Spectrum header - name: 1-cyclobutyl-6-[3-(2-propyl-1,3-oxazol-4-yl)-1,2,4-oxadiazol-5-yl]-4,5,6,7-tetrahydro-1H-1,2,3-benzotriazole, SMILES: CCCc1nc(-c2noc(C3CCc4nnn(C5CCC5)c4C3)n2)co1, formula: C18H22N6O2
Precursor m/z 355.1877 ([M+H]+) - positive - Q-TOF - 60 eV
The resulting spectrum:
m/e          Int.
152.0827     100
83.0244      68
94.0661      57
123.0438     45
122.0722     41
77.0389      39
106.0660     26
67.0546      18
110.0356     17
107.0620     14
93.0582      14
79.0545      13
70.0656      12
80.0499      11
150.0668     11
137.0720     11
134.0721     11
91.0549      10
176.1178     9
92.0499      8
Collision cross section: 185.6
